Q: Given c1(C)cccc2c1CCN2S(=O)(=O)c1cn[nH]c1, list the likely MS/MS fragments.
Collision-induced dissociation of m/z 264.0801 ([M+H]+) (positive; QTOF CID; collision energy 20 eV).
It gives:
moz = np.array([132.082,264.080,133.007,117.058,105.072,69.044])
rel = np.array([100,98,70,8,3,2])
assignment = ["C9H10N+","C12H14N3O2S+","C3H5N2O2S+","C8H7N+","","C3H5N2+"]
CCS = 164.0
